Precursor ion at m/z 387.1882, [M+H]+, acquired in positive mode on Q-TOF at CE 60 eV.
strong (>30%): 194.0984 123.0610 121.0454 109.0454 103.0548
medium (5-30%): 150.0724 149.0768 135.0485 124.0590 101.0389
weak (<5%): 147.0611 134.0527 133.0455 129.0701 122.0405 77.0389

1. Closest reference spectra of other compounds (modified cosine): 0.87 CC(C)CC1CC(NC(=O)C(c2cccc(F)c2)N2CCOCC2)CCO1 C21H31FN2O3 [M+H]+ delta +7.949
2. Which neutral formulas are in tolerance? C22H24F2N2O2 (+0.9 ppm), C17H24F6N2O (+4.2 ppm), C20H26N4O2S (+8.5 ppm); 86 CHNOPSFCl formulas within 10 ppm
3. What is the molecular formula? C22H24F2N2O2
4. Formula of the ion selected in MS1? C22H25F2N2O2+
5. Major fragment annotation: 134.0527 C9H7F+; 109.0454 C7H6F+; 101.0389 C8H5+; 77.0389 C6H5+
6. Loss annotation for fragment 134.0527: C13H18FN2O2
7. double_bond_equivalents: 11
8. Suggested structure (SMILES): N1(C(C(=O)NCC2(c3ccc(F)cc3)CC2)c2ccccc2F)CCOCC1
